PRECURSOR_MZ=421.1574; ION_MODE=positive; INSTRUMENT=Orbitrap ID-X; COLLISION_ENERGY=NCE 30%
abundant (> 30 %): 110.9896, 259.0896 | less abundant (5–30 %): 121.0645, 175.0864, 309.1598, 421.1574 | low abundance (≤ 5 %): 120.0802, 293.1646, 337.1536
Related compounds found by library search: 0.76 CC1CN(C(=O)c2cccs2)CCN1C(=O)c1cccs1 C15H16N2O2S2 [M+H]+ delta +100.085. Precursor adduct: [M+H]+. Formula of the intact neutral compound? C24H24N2O3S. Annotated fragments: 309.1598 C19H21N2O2+; 293.1646 C19H21N2O+; 259.0896 C14H15N2OS+; 175.0864 C10H11N2O+; 121.0645 C8H9O+; 110.9896 C5H3OS+. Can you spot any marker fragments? 121.0645 = methoxybenzyl. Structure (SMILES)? COc1ccc(CCC(=O)Nc2ccc3c(c2)CN(C(=O)c2cccs2)CC3)cc1.
